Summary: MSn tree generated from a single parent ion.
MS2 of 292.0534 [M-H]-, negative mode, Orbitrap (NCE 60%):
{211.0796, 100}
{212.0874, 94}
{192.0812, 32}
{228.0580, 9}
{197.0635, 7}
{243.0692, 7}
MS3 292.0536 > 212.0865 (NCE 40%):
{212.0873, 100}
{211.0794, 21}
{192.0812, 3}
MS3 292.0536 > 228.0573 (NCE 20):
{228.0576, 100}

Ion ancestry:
C15H12ClFNO2- -(CHClO2)-> C14H11FN-
C15H12ClFNO2- -(CHFO2)-> C14H11ClN-
1. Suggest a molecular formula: C15H13ClFNO2
2. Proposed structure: c1(Nc2ccc(C)cc2CC(=O)O)c(F)cccc1Cl
3. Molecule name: Lumiracoxib
